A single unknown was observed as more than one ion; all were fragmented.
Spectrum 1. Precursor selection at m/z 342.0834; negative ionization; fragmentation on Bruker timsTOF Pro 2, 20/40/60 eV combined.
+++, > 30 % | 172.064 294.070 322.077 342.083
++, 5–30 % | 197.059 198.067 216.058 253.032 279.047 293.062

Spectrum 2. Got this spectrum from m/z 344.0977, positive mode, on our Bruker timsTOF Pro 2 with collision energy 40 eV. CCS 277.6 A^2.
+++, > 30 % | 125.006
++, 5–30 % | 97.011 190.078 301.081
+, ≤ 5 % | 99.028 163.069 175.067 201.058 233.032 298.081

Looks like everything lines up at 343.0907 from 342.0834 as [M-H]-, 343.0904 from 344.0977 as [M+H]+ neutral.
Predicted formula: C16H14FN5OS. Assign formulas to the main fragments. from the [M+H]+ precursor, 125.006 C6H5OS+, 97.011 C5H5S+. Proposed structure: Cc1ccc(C(=O)Nc2cc(-n3nnnc3C3CC3)ccc2F)s1.
